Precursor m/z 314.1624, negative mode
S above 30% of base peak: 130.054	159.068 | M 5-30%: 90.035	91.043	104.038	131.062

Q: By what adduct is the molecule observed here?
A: [M-H]-
Q: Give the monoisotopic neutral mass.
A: 315.1695
Q: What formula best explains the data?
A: C16H21N5O2
Q: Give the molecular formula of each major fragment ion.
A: 159.068 C8H7N4-; 131.062 C8H7N2-; 130.054 C8H6N2-; 104.038 C6H4N2-; 91.043 C6H5N-; 90.035 C6H4N-
Q: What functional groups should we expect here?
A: methoxy, urea, benzene ring
Q: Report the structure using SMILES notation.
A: COCCC1(CNC(=O)Nc2cccc(-n3ccnn3)c2)CC1
Q: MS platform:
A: Orbitrap ID-X
Q: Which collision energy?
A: NCE 60
